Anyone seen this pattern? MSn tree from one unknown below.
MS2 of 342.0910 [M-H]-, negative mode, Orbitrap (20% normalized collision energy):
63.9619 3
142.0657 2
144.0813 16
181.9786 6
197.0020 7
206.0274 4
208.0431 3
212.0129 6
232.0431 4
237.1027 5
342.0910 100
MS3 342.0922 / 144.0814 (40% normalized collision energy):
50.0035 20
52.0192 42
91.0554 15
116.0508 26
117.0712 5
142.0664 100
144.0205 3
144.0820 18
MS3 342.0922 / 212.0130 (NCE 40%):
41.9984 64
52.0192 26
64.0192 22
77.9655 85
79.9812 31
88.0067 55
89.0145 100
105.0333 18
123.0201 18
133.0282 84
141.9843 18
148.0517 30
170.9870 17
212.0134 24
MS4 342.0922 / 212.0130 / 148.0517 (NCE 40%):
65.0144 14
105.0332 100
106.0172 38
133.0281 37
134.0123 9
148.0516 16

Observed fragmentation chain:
C17H16N3O3S-, minus C7H6N2O3S gives C10H10N-
C17H16N3O3S-, minus C10H10 gives C7H6N3O3S-
{"formula": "C17H17N3O3S", "smiles": "Cc1ccc2c(c1)CCC2NS(=O)(=O)c1cnc2onc(C)c2c1"}
